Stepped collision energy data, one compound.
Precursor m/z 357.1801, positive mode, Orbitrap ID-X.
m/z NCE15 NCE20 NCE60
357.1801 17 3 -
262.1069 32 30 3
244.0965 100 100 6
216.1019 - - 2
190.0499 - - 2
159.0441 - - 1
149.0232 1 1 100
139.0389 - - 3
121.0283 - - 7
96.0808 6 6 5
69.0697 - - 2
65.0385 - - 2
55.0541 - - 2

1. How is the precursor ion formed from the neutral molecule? [M+H]+
2. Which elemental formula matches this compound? C20H24N2O4
3. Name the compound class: Benzenoids > Benzene and substituted derivatives > Benzoic acids and derivatives
4. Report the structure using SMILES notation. C1CCC(=O)N(C(=O)c2cccc(C(=O)N3CCCCCC3=O)c2)CC1
